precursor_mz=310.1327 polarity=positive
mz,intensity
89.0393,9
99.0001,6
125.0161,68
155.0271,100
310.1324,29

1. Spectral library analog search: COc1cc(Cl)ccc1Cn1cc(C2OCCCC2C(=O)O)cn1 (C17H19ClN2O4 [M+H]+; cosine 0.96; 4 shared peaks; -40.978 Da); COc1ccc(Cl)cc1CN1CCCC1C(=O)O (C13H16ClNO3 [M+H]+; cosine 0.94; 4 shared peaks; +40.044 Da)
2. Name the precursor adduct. [M+H]+
3. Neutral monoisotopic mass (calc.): 309.1244
4. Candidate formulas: C12H21ClFN3O3 (-0.4 ppm), C15H20ClN3O2 (+3.3 ppm), C11H18F3N5S (+6.2 ppm), C18H16FN3O (-7.5 ppm), C12H21ClF5N (-9.2 ppm); 35 CHNOPSFCl formulas within 10 ppm
5. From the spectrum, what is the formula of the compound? C15H20ClN3O2
6. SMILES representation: COc1cc(Cl)ccc1CN1CCC2C(C1)NC(=O)N2C
7. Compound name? (3aR,7aS)-5-[(4-chloro-2-methoxyphenyl)methyl]-1-methyl-octahydro-1H-imidazo[4,5-c]pyridin-2-one
8. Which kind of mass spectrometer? Bruker timsTOF Pro 2
9. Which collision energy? stepped 20/40/60 eV
